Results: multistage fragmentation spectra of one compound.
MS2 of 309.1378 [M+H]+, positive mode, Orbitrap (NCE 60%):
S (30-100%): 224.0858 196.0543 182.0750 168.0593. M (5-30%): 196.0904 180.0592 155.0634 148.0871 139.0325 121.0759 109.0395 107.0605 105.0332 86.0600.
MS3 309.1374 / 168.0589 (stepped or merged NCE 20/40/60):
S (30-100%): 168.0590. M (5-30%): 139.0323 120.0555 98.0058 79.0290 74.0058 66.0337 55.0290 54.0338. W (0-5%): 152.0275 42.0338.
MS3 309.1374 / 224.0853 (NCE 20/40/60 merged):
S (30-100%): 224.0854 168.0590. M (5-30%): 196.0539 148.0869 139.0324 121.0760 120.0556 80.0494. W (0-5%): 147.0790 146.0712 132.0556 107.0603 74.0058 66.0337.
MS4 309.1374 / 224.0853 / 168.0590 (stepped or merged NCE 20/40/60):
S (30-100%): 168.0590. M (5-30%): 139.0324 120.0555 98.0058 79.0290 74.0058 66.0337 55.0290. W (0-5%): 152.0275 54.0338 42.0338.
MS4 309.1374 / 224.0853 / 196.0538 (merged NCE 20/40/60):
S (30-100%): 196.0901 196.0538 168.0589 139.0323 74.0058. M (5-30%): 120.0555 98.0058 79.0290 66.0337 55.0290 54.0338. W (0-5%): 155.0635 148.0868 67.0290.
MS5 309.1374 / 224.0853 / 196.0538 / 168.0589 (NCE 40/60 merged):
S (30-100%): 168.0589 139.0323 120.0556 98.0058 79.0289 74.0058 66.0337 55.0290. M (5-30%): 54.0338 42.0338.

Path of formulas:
C14H21N4O2S+, minus C7H11NO2 gives C7H10N3S+
C14H21N4O2S+, minus C4H7NO gives C10H14N3OS+, minus C3H4O gives C7H10N3S+
C14H21N4O2S+, minus C4H7NO gives C10H14N3OS+, minus C2H4 gives C8H10N3OS+, minus CO gives C7H10N3S+
1. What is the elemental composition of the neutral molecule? C14H20N4O2S
2. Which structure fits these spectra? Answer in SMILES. O=C(NC1CC1)C1CN(c2cc(C)nc(SC)n2)CCO1
